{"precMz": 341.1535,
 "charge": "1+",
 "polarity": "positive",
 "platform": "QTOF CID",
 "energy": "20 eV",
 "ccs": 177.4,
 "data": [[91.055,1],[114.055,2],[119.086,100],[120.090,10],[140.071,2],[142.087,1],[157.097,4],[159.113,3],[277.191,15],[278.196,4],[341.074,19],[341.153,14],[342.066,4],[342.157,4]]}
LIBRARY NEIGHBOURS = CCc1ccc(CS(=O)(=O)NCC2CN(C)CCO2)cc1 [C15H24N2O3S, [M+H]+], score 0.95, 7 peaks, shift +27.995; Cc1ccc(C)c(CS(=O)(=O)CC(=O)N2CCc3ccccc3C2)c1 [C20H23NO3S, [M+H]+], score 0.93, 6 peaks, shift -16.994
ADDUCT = [M+H]+
CANDIDATE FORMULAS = C16H24N2O4S (+1.6 ppm), C19H21ClN4 (+2.2 ppm), C15H27Cl2FN2O (-6.5 ppm), C9H16F4N10 (-9.8 ppm); 58 CHNOPSFCl formulas within 10 ppm
FORMULA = C16H24N2O4S
GROUPS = carboxylic acid; tertiary amine; sulfonamide; benzene ring; piperidine
SMILES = Cc1cccc(C)c1CS(=O)(=O)NC1CCN(CC(=O)O)CC1
